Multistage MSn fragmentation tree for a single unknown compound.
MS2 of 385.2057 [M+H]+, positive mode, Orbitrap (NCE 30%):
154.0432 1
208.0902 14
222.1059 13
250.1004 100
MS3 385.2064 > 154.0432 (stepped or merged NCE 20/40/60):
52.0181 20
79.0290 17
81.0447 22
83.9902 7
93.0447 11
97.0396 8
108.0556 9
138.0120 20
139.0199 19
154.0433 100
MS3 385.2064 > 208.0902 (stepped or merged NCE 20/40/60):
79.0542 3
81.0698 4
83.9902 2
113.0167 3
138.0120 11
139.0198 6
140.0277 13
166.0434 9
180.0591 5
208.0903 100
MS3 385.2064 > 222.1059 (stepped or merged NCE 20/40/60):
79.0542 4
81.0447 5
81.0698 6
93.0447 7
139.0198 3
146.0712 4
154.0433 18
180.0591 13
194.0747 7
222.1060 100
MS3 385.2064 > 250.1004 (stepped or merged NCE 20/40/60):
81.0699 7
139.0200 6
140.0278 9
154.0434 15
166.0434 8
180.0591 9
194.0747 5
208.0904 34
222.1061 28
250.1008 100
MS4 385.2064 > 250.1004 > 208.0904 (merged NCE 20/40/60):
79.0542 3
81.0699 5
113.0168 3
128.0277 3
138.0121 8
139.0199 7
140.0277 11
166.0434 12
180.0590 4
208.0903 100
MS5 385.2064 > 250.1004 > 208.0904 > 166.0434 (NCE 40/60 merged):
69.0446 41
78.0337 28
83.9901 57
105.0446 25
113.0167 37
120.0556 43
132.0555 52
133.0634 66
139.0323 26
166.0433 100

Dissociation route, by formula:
C21H29N4OS+ -(C15H21NO)-> C6H8N3S+
C21H29N4OS+ -(C11H15NO)-> C10H14N3S+
C21H29N4OS+ -(C10H13NO)-> C11H16N3S+
C21H29N4OS+ -(C9H13N)-> C12H16N3OS+ -(C2H2O)-> C10H14N3S+ -(C3H6)-> C7H8N3S+
Formula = C21H28N4OS
Smiles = CCc1cccc(C)c1NC(=O)CSc1nccnc1N1CCCC(C)C1
